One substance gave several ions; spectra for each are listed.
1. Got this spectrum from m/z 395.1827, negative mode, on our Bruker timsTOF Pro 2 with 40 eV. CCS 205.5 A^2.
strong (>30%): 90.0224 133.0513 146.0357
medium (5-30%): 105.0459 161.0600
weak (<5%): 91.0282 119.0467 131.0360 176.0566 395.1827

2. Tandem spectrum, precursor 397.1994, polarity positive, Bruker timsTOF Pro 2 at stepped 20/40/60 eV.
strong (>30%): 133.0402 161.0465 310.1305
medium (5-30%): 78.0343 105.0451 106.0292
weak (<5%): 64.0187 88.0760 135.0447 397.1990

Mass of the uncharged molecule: 396.1900 from 395.1827 as [M-H]-; 396.1921 from 397.1994 as [M+H]+.
Question: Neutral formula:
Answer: C20H24N6O3
Question: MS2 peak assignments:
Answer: from the [M+H]+ precursor, 310.1305 C16H16N5O2+, 161.0465 C7H5N4O+, 88.0760 C4H10NO+, 78.0343 C5H4N+
Question: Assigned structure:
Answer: COc1ccc(C(CNC(=O)c2cnc3c(c2)nnn3C)N2CCOCC2)cc1
